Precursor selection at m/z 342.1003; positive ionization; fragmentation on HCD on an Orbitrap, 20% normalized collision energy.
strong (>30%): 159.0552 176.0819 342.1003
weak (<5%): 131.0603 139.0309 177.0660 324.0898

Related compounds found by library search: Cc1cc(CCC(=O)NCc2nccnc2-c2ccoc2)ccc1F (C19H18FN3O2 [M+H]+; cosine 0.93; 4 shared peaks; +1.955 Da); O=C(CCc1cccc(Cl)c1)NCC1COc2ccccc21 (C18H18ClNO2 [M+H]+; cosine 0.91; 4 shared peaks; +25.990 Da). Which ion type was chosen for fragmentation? [M+H]+. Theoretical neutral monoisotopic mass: 341.0931. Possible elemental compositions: C18H16ClN3O2 (-0.2 ppm), C13H17Cl2N7 (+2.3 ppm), C13H19ClF3N3S (-3.0 ppm), C10H19F4NO5S (+3.0 ppm), C7H19Cl2F2N7O2 (-4.4 ppm); 36 CHNOPSFCl formulas within 5 ppm. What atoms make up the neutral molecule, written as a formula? C18H16ClN3O2. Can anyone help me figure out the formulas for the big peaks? 176.0819 C9H10N3O+; 159.0552 C9H7N2O+; 139.0309 C8H8Cl+. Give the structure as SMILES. O=C(CCc1cccc(Cl)c1)NCc1nccnc1-c1ccco1.
